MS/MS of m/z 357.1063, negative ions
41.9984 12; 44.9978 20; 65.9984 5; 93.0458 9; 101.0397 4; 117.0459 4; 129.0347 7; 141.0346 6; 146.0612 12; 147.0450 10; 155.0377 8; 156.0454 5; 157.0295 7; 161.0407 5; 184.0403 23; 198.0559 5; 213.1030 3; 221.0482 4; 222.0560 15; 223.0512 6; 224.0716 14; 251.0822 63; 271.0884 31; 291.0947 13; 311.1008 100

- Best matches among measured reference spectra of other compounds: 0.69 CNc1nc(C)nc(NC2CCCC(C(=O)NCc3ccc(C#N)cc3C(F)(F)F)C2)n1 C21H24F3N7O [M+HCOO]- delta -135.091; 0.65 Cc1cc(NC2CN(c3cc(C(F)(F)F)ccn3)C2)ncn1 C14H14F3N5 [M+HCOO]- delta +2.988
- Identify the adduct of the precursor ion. [M+HCOO]-
- Formula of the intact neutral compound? C15H15F3N2O2
- Can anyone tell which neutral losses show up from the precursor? CH2O2 (formic acid from the adduct) to 311.1008
- What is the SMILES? N#CCCCNC(=O)C1Cc2ccccc2OC1C(F)(F)F
- Which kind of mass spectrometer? Orbitrap ID-X, MSn scans merged into one pseudo-MS2
- Which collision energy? stepped or merged NCE 15/20/40/60
